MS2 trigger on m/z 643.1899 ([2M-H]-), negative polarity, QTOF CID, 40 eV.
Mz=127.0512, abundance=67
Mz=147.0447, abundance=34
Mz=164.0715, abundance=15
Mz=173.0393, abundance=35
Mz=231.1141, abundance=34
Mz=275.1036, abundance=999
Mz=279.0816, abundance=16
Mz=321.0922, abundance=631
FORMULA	C15H18N2O4S
SMILES	CC(=O)N1CSCC1C(=O)NC(CC(=O)O)c1ccccc1
NAME	3-[(3-acetyl-1,3-thiazolidin-4-yl)formamido]-3-phenylpropanoic acid
